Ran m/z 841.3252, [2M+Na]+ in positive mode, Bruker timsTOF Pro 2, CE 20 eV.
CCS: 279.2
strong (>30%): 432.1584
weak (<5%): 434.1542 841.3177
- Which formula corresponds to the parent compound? C19H27N3O5S
